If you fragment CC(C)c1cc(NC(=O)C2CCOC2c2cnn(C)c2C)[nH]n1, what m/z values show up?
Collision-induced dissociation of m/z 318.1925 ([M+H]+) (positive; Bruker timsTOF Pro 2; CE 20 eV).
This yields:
mz,intensity
126.103,800
152.082,384
167.119,254
193.097,598
204.113,399
222.124,999
300.182,514
318.192,305
CCS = 175.4
